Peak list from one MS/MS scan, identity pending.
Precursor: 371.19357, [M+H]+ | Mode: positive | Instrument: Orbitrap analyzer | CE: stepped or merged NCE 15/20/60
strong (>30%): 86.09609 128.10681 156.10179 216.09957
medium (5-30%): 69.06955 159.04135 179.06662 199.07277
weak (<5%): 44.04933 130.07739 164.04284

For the [M+H]+ case the neutral comes to 371.19357 - 1.0073 = 370.1863 Da.
Taking C19H25F3N2O2 from the 31 candidates at 5 ppm (-1.4 ppm error, RDBE 7).
Key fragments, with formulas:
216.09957 C11H13F3N+, loss of C8H13NO2
199.07277 C11H10F3+, loss of C8H16N2O2
156.10179 C8H14NO2+, loss of C11H12F3N
128.10681 C7H14NO+, loss of C12H12F3NO
86.09609 C5H12N+, loss of C14H14F3NO2; leucine/isoleucine immonium
Parts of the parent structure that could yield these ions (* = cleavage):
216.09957 *NC1CC(c2ccc(C(F)(F)F)cc2)C1
199.07277 *C1CC(c2ccc(C(F)(F)F)cc2)C1
156.10179 *C(=O)C(NC(C)=O)C(C)CC
128.10681 *C(NC(C)=O)C(C)CC
What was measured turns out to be CCC(C)C(NC(C)=O)C(=O)NC1CC(c2ccc(C(F)(F)F)cc2)C1, i.e. C19H25F3N2O2.
